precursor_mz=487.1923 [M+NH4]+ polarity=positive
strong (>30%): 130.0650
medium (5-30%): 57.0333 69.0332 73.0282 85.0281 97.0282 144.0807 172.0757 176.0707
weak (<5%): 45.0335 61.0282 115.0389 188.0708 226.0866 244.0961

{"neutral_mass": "469.1584", "candidate_formulas": "C21H27NO11 (+0.1 ppm), C21H26F2N3O5P (+1.4 ppm), C12H33Cl2N9O2S2 (+1.9 ppm), C12H27ClF3N9O3S (-2.9 ppm), C23H27ClF3N3S (+3.9 ppm); 137 CHNOPSFCl formulas within 5 ppm", "formula": "C21H27NO11", "precursor_ion": "C21H31N2O11+", "rdbe": "9", "class": "Indolyl carboxylic acids and derivatives", "smiles": "O=C(O)Cc1cn(C2OCC(O)C(O)C2OC2OC(CO)C(O)C(O)C2O)c2ccccc12", "instrument": "Orbitrap ID-X", "collision_energy": "NCE 60%"}
